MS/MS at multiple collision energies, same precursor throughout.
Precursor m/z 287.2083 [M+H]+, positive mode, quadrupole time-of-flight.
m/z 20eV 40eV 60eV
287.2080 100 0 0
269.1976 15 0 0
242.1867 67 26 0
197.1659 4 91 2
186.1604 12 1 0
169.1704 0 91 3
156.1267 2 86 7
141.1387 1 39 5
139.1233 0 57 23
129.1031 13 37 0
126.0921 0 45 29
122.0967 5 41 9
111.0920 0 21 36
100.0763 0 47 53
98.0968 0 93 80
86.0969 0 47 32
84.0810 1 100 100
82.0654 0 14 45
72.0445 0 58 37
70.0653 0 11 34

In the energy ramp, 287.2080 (C13H27N4O3+) starts as the base peak and 84.0810 (C5H10N+) ends as it.
- What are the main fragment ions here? 269.1976 C13H25N4O2+, 242.1867 C12H24N3O2+, 197.1659 C11H21N2O+, 186.1604 C9H20N3O+, 169.1704 C10H21N2+, 156.1267 C8H16N2O+, 141.1387 C8H17N2+, 139.1233 C8H15N2+
- Suggest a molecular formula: C13H26N4O3
- Structural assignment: CCC(C(N)=O)N1CCN(C(CC)C(N)=O)CC(O)C1
